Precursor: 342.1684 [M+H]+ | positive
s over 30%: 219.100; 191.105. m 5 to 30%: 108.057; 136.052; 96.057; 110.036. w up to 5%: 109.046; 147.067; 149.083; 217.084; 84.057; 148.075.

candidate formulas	C14H24N5O3P (-1.6 ppm), C16H19N7O2 (+3.2 ppm), C15H29ClFNO2S (+5.8 ppm), C17H28NO2PS (+9.6 ppm); 43 CHNOPSFCl formulas within 10 ppm
formula	C16H19N7O2
smiles	c1(C(=O)Nc2ccccc2OC)c(C)n[nH]c1NCc1cnn(C)n1
instrument	Bruker timsTOF Pro 2
collision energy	20/40/60 eV combined
ccs	186.2
